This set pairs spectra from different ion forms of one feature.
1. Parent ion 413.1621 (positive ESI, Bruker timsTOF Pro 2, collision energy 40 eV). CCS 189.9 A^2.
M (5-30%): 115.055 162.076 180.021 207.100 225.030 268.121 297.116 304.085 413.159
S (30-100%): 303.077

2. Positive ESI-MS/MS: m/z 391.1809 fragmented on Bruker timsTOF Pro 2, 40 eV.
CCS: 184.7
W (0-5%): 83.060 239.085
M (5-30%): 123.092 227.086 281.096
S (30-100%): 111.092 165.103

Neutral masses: 390.1729 from 413.1621 as [M+Na]+; 390.1736 from 391.1809 as [M+H]+.
Question: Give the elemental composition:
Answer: C19H26N4O3S
Question: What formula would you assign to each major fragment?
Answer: from the [M+Na]+ precursor, 303.077 C13H16N2NaO3S+, 225.030 C7H10N2NaO3S+, 162.076 C7H11N2NaO+
Question: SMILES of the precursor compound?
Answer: Cc1nn(CCC(=O)N2CCN(S(=O)(=O)c3ccccc3)CC2)c(C)c1C
